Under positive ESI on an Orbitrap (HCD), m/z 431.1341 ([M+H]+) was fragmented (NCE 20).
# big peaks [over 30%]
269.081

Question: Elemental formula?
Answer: C22H22O9
Question: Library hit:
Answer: Ononin
Question: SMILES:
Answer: COc1ccc(-c2coc3cc(OC4OC(CO)C(O)C(O)C4O)ccc3c2=O)cc1
